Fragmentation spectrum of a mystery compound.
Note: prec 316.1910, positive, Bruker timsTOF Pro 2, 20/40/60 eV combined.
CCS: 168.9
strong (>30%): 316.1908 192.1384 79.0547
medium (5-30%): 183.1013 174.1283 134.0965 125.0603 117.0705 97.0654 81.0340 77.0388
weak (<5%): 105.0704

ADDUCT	[M+H]+
FORMULA	C19H25NO3
SMILES	Cc1ccccc1C1CN(C(=O)C2CC3CCC2O3)C(C)CO1
